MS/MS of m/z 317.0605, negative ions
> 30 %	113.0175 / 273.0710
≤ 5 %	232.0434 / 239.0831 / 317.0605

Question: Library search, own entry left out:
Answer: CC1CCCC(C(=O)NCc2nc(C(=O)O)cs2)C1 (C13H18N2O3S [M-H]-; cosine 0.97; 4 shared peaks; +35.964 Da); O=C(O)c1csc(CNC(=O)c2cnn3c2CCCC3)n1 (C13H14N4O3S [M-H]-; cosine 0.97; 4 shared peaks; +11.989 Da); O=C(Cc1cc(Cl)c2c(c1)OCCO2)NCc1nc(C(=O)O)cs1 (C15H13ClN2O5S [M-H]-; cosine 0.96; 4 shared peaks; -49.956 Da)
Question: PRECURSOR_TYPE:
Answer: [M-H]-
Question: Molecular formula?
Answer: C15H14N2O4S
Question: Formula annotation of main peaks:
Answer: 273.0710 C14H13N2O2S-, 113.0175 C4H5N2S-
Question: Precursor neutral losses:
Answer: CO2 (carbon dioxide) to 273.0710
Question: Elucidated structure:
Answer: O=C(Cc1ccc2c(c1)CCO2)NCc1nc(C(=O)O)cs1
Question: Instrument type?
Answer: Bruker timsTOF Pro 2
Question: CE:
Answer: 20 eV
Question: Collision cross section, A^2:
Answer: 172.6
